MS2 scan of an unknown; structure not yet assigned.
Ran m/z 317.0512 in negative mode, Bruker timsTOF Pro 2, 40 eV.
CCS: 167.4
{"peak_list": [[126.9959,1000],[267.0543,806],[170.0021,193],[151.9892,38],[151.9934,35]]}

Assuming [M-H]-, subtracting the adduct gives 317.0512 + 1.0073 = 318.0585 Da for the neutral.
formula_candidates=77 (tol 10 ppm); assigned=C13H13ClF2N2O3; error=+0.6 ppm; rdbe=7
Which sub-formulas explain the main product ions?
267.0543 C12H12ClN2O3-, loss of CF2
151.9892 C7H3ClNO-, loss of C6H9F2NO2
What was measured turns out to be O=C1CCC(NC(=O)c2cc(Cl)ccc2OC(F)F)CN1, i.e. C13H13ClF2N2O3.
